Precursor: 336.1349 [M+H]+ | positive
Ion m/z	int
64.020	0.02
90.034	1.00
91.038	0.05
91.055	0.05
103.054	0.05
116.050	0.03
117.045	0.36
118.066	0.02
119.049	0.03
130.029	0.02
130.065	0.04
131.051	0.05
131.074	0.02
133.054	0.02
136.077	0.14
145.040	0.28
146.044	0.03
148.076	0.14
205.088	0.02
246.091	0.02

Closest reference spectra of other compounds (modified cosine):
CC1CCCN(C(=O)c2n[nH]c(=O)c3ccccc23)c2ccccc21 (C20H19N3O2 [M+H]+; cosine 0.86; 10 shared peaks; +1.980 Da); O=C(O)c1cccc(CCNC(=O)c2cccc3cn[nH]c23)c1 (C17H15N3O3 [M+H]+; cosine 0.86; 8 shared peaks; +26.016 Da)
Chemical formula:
C19H17N3O3
Annotate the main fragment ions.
148.076 C9H10NO+; 145.040 C8H5N2O+; 136.077 C8H10NO+; 131.051 C9H7O+; 117.045 C7H5N2+; 103.054 C8H7+; 91.055 C7H7+; 90.034 C6H4N+
Top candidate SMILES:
CC1CCN(C(=O)c2n[nH]c(=O)c3ccccc23)c2c(O)cccc21
Instrument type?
Bruker timsTOF Pro 2
Energy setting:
60 eV
Collision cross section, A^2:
171.8
